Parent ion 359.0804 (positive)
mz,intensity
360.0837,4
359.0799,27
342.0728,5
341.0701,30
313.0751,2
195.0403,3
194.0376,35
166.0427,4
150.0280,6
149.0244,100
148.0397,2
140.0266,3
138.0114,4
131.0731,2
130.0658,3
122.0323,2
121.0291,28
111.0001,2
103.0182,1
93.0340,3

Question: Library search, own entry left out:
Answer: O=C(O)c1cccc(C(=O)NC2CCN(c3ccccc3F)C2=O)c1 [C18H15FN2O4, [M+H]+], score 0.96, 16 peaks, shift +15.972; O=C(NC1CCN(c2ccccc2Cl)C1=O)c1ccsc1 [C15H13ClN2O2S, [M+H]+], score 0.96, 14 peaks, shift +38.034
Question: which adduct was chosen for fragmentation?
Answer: [M+H]+
Question: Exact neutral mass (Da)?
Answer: 358.0720
Question: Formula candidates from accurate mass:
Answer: C18H15ClN2O4 (+3.0 ppm), C22H9F3N2 (+3.7 ppm), C16H11FN4O5 (+5.0 ppm), C13H17F3O6S (+9.3 ppm); 134 CHNOPSFCl formulas within 10 ppm
Question: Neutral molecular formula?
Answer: C18H15ClN2O4
Question: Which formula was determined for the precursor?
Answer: C18H16ClN2O4+
Question: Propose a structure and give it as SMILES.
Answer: O=C(O)c1cccc(C(=O)NC2CCN(c3cccc(Cl)c3)C2=O)c1
Question: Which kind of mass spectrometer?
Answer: Bruker timsTOF Pro 2
Question: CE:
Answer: 20/40/60 eV combined
